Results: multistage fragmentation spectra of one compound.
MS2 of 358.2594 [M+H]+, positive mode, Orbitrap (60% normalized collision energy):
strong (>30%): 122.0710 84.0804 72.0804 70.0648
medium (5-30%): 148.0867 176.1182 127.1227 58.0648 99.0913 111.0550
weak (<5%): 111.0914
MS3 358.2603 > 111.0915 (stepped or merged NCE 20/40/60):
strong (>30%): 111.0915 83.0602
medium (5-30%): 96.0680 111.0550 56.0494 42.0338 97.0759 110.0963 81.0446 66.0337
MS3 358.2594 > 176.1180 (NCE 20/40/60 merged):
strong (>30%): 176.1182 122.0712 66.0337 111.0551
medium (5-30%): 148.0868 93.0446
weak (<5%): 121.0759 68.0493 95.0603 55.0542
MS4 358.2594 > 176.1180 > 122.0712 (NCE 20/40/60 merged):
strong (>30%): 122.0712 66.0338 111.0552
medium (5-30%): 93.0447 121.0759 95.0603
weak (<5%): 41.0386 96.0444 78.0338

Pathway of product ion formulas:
C20H32N5O+ -(C14H21N3O)-> C6H11N2+
C20H32N5O+ -(C10H18N2O)-> C10H14N3+ -(C4H6)-> C6H8N3+
1. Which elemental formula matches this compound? C20H31N5O
2. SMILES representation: CCN1CCN(CC#CCOC2CCN(c3cncc(C)n3)CC2)CC1
